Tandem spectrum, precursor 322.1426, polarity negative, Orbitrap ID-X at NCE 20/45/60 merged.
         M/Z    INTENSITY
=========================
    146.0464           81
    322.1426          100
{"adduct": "[M-H]-", "neutral_mass": "323.1495", "formula": "C16H17N7O", "smiles": "O=C(NCc1nnc2ccc(N3CCCC3)nn12)c1ccncc1"}
